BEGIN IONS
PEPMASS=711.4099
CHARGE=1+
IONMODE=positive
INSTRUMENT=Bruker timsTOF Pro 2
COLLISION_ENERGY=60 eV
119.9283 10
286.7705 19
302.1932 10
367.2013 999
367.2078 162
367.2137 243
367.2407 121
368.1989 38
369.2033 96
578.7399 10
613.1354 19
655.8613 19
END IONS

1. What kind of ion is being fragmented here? [2M+Na]+
2. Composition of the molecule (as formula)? C20H28N2O3
